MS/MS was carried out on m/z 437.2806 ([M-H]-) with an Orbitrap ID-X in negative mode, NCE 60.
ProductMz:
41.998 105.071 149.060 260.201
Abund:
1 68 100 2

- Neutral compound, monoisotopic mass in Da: 438.2882
- What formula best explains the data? C27H38N2O3
- Best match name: Veledimex
- Elucidated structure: CCCC(N(NC(=O)c1cccc(OC)c1CC)C(=O)c1cc(C)cc(C)c1)C(C)(C)C
